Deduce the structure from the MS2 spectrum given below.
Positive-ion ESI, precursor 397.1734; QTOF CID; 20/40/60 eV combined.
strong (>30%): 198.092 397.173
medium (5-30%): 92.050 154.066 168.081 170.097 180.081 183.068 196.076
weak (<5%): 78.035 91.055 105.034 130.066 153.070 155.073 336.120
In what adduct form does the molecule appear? [M+H]+
Q: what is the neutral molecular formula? C23H22F2N2O2
Write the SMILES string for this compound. Fc1ccc(C2CN(Cc3cccc(OCc4ccccn4)c3)CCO2)c(F)c1
